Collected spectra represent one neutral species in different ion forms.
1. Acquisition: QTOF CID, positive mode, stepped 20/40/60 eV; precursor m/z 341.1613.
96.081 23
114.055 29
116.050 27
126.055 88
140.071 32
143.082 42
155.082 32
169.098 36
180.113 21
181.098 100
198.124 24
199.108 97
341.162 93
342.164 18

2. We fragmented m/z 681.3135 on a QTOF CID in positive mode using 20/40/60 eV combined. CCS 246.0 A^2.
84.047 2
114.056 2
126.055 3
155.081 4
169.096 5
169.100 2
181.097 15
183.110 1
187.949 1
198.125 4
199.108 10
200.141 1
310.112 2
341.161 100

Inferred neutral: 340.1540 from 341.1613 as [M+H]+; 340.1531 from 681.3135 as [2M+H]+
Q: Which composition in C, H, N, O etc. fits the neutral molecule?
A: C18H20N4O3
Q: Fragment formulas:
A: from the [2M+H]+ precursor, 341.161 C18H21N4O3+, 198.125 C9H16N3O2+, 181.097 C9H13N2O2+, 155.081 C7H11N2O2+, 126.055 C6H8NO2+
Q: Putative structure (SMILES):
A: CNC(=O)C1CC(=O)N(C2CN(C(=O)Cc3cccc(C#N)c3)C2)C1
